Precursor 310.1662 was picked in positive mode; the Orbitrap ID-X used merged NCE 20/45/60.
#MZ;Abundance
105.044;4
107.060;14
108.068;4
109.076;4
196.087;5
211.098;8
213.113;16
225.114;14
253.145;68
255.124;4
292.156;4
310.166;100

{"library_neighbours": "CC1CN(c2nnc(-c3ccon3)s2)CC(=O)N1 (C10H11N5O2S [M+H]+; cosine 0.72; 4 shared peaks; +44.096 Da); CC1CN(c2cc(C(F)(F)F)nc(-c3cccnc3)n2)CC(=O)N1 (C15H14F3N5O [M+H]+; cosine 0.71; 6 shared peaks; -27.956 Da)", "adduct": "[M+H]+", "formula": "C17H19N5O", "smiles": "C1(CNc2nc(-c3cccnc3)nc3c2CCC3)CC(C)=NO1"}
